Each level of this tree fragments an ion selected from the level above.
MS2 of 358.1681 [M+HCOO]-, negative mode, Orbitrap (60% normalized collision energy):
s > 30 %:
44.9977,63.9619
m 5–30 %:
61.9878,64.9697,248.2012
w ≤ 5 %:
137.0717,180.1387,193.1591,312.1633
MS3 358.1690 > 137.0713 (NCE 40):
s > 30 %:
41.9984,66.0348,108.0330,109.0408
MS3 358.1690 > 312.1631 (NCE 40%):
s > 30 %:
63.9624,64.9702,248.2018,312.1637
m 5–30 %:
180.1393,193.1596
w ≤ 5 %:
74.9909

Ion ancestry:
C17H28NO5S- -(CH2O2)-> C16H26NO3S-
1. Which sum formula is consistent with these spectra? C16H27NO3S
2. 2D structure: O=C(NC1CCS(=O)(=O)CC1)C1CCC2CCCCC2C1
